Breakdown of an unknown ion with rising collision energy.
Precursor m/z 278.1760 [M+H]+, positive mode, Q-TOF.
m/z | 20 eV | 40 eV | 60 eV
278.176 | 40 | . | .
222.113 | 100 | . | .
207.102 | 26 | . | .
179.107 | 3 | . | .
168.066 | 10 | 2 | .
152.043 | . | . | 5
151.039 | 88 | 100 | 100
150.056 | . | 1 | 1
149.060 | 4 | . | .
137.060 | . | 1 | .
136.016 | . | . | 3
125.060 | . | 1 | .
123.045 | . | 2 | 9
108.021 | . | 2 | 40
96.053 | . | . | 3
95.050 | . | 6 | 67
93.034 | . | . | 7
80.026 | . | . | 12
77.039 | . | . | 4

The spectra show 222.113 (C12H16NO3+) as the strongest signal at low energy, with 151.039 (C8H7O3+) taking its place at high energy.
Fragments: 222.113 C12H16NO3+; 207.102 C12H15O3+; 151.039 C8H7O3+; 95.050 C6H7O+; 80.026 C5H4O+
Formula: C16H23NO3
Smiles: COc1ccc(C(=O)NCC2CC2)c(OCC(C)C)c1
